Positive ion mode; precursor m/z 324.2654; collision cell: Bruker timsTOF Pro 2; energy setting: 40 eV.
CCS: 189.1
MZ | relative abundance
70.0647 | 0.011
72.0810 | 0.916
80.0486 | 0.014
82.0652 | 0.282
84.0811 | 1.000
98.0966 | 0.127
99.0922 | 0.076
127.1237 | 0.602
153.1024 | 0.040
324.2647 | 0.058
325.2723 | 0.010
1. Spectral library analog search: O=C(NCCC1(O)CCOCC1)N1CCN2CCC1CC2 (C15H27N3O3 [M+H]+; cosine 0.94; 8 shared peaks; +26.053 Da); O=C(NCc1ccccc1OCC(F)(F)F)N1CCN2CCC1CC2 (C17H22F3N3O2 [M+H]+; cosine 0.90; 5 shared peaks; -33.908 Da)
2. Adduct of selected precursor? [M+H]+
3. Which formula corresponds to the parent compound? C18H33N3O2
4. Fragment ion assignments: 153.1024 C8H13N2O+, 127.1237 C7H15N2+, 99.0922 C5H11N2+, 98.0966 C6H12N+, 84.0811 C5H10N+, 82.0652 C5H8N+, 72.0810 C4H10N+
5. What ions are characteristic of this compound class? 84.0811 = tetrahydropyridinium (piperidine type)
6. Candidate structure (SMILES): CC(C)(C)OC1CC(CCNC(=O)N2CCN3CCC2CC3)C1
